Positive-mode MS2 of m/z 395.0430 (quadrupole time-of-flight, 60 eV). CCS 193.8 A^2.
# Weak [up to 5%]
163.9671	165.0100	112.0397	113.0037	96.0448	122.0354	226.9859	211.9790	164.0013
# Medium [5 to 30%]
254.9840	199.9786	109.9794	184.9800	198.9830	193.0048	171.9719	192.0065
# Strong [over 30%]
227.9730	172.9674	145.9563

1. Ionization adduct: [M+H]+
2. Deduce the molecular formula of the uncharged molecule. C15H12Cl2N6O3
3. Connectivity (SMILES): O=C1NC(=O)C2CN(C(=O)Nc3cnn(-c4ncc(Cl)cc4Cl)c3)CC12
